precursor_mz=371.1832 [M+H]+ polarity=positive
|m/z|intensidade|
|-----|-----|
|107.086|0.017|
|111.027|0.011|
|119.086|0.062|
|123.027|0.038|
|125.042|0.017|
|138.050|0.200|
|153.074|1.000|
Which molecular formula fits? C18H30N2O2S2. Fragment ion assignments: 153.074 C9H13S+, 138.050 C8H10S+, 123.027 C7H7S+, 119.086 C9H11+. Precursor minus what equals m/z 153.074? C9H18N2O2S. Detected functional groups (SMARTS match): sulfone, tertiary amine, piperidine, thiophene. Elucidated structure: CC(C)(C)c1ccc(CN2CCC(N3CCS(=O)(=O)CC3)CC2)s1. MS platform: Bruker timsTOF Pro 2. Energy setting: 40 eV. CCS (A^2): 188.0.
